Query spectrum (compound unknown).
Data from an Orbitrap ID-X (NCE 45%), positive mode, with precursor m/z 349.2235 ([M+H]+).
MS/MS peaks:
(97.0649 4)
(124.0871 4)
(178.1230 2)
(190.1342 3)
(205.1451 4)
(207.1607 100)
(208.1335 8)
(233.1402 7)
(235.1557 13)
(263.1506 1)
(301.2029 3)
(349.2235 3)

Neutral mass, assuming [M+H]+: 349.2235 - 1.0073 = 348.2162 Da.
Tolerance 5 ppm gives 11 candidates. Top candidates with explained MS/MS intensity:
C18H28N4O3 +0.2 ppm, 100%
C11H28N10OS -1.7 ppm, 80%
C11H25FN10O2 +4.7 ppm, 93%
A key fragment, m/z 301.2029, matches C17H25N4O+ derived from C18H28N4O3 and has no counterpart in C11H25FN10O2.
C18H28N4O3 is favoured by the fragmentation data (+0.2 ppm; RDBE 7).
Interpreting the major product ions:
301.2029 C17H25N4O+, loss of CH4O2
235.1557 C12H19N4O+, loss of C6H10O2
233.1402 C12H17N4O+, loss of C6H12O2
208.1335 C12H18NO2+, loss of C6H11N3O
207.1607 C11H19N4+, loss of C7H10O3
205.1451 C11H17N4+, loss of C7H12O3
190.1342 C11H16N3+, loss of C7H13NO3
124.0871 C6H10N3+, loss of C12H19NO3
97.0649 C6H9O+, loss of C12H20N4O2
Fragment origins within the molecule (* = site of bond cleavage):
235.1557 *C(=O)N1CCC(c2nnc3n2CCCC3)CC1
233.1402 *C(=O)N1CCC(c2nnc3n2CCCC3)CC1
208.1335 *C1CCN(C(=O)C(*)C2CCOCC2)CC1
207.1607 *N1CCC(c2nnc3n2CCCC3)CC1
Conclusion: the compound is O=C(C(O)C1CCOCC1)N1CCC(c2nnc3n2CCCC3)CC1, formula C18H28N4O3.
